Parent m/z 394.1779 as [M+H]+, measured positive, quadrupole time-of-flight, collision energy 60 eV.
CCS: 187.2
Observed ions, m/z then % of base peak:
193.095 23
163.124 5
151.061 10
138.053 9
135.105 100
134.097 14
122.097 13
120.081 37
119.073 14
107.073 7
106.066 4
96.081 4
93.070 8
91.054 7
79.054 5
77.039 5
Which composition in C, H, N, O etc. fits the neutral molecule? C17H26F3N3O2S. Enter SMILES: c1(C(C)C)cccc(CN2CCC(N(CC(F)(F)F)S(C)(=O)=O)CC2)n1.
